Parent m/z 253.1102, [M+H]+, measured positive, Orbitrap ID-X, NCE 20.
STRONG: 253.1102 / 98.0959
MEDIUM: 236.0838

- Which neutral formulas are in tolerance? C13H17ClN2O (-0.1 ppm), C12H17N2O2P (+0.6 ppm), C11H13FN4O2 (+2.7 ppm); 8 CHNOPSFCl formulas within 5 ppm
- What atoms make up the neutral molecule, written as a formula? C13H17ClN2O
- Which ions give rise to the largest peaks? 236.0838 C13H15ClNO+, 98.0959 C6H12N+
- Enter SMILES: O=C(NC1CCCNCC1)c1cccc(Cl)c1
